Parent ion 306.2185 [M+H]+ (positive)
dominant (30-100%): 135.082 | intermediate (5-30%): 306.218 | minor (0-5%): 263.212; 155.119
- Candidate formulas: C10H27N9S (+0.7 ppm), C15H32NO3P (-2.5 ppm), C17H27N3O2 (+2.9 ppm); 9 CHNOPSFCl formulas within 10 ppm
- Which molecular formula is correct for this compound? C17H27N3O2
- PRECURSOR_FORMULA: C17H28N3O2+
- Determine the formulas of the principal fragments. 135.082 C9H11O+
- What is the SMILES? COc1ccc(CNC(=O)N2CCC(CN(C)C)C2)cc1C
- Instrument: Bruker timsTOF Pro 2
- Energy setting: 20 eV
- CCS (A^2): 171.3
